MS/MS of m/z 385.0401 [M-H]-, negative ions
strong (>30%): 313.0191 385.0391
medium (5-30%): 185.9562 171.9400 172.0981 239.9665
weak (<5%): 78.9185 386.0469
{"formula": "C15H19BrN2O5", "diagnostic_ions": "78.9185 = bromide", "smiles": "O=C(O)CCN(CC1CCCO1)C(=O)Cn1cc(Br)ccc1=O", "instrument": "Bruker timsTOF Pro 2", "collision_energy": "20 eV", "ccs": "191.8"}
